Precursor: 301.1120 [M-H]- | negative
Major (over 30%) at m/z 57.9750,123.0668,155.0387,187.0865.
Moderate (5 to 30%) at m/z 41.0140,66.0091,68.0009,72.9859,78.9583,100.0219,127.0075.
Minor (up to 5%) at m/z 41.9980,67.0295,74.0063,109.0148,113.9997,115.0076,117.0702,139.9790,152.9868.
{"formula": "C15H18N4OS", "smiles": "CCC(C(=O)Nc1nnc2n1CCCS2)c1ccccc1", "name": "2-phenyl-N-{5H,6H,7H-[1,2,4]triazolo[3,4-b][1,3]thiazin-3-yl}butanamide", "instrument": "Orbitrap ID-X", "collision_energy": "NCE 60%"}
